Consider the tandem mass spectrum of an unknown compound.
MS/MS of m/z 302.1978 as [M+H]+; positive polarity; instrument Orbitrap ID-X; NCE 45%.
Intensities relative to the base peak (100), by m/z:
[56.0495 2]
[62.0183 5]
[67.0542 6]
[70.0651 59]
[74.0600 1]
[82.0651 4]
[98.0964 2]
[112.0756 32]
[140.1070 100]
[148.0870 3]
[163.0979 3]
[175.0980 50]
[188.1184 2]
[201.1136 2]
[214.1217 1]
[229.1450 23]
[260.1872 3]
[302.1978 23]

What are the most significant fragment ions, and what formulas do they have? 229.1450 C13H17N4+, 175.0980 C9H11N4+, 140.1070 C8H14NO+, 112.0756 C6H10NO+, 70.0651 C4H8N+. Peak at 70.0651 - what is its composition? C4H8N+. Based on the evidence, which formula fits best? C16H23N5O. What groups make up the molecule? amide; aniline nitrogen; piperidine; pyrazole; pyrimidine. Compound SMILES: N1(c2cc(C)nc3cc(C)nn23)CCC(N(C)C(C)=O)CC1.
